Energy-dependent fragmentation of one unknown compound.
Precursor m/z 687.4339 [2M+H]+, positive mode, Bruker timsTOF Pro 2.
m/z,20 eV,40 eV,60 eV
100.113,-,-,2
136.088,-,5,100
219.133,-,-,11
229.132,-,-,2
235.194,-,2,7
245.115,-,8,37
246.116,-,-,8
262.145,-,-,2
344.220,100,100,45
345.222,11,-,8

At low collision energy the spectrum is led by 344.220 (C17H26N7O+); at high energy, 136.088 (C7H10N3+) takes over.
formula	C17H25N7O
smiles	CCCC1CC1NC(=O)Nc1cnn(Cc2nnc3n2CCCC3)c1
